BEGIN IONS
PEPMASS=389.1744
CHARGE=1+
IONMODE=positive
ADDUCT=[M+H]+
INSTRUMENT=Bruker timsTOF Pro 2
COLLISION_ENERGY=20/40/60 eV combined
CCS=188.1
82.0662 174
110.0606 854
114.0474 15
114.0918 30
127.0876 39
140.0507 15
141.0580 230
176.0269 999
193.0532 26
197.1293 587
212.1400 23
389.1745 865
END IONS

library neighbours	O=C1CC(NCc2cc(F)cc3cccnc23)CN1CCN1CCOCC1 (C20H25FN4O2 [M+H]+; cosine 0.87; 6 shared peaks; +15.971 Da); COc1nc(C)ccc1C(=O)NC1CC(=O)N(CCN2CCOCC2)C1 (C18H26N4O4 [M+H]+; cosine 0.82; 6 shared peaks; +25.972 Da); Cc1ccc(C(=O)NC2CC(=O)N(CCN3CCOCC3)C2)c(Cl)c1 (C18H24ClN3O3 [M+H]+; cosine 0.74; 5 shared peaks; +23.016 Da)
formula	C20H25ClN4O2
fragments	197.1293 C10H17N2O2+, 176.0269 C10H7ClN+, 110.0606 C6H8NO+
groups	lactam, secondary amine, tertiary amine, benzene ring, pyridine, morpholine, aryl chloride
smiles	O=C1CC(NCc2ccc(Cl)c3cccnc23)CN1CCN1CCOCC1
